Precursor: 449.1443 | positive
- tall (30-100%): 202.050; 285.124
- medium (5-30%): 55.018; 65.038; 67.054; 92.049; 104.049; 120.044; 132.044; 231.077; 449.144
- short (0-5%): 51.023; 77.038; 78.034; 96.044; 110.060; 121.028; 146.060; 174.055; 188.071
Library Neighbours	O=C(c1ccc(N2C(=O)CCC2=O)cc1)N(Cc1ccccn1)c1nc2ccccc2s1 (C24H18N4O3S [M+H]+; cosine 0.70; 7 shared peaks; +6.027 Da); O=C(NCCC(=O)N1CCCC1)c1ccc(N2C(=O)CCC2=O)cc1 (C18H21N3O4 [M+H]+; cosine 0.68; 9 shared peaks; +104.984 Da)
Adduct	[M+H]+
Formula	C21H19F3N4O4
Smiles	FC(F)(F)c1ccnc(OC2CCN(C(=O)c3ccc(N4C(=O)CCC4=O)cc3)CC2)n1
Instrument	Orbitrap ID-X, MSn scans merged into one pseudo-MS2
Collision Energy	NCE 15/20/40/60 merged
